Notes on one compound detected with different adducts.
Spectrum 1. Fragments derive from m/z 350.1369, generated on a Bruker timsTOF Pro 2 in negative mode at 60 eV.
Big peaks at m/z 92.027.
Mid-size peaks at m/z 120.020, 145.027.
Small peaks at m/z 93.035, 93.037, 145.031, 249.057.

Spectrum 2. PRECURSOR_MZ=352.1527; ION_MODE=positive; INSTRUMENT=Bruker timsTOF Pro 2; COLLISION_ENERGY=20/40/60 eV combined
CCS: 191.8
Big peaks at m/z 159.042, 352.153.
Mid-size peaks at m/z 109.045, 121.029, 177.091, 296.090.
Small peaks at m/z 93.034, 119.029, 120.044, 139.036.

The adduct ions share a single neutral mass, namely 351.1442 from 350.1369 as [M-H]-, 351.1454 from 352.1527 as [M+H]+.
Write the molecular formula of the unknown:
C19H20F3NO2
Annotate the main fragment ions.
from the [M+H]+ precursor, 177.091 C11H13O2+; 159.042 C8H6F3+; 120.044 C7H6NO+; 119.029 C8H4F+; 109.045 C7H6F+
Which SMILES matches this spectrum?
c1cc(COC(C)C)ccc1C(=O)NCc1cccc(C(F)(F)F)c1
